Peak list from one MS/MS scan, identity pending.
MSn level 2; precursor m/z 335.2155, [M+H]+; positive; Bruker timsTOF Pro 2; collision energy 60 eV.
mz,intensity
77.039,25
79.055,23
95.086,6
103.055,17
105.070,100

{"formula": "C19H30N2OS", "rdbe": "6", "smiles": "N(C)(C)CC1CCC(NC(=O)CSCc2cccc(C)c2)CC1"}
